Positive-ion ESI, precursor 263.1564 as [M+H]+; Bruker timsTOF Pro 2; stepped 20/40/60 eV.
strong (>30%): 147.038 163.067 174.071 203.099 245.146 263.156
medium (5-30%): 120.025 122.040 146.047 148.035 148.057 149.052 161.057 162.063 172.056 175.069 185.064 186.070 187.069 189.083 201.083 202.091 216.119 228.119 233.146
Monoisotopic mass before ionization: 262.1481
Precursor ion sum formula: C15H20FN2O+
Can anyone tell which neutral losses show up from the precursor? H2O (water) to 245.146
Empirical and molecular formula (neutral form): C15H19FN2O
Annotated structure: CC(C)C1(CO)CCN(c2ccc(F)cc2C#N)C1
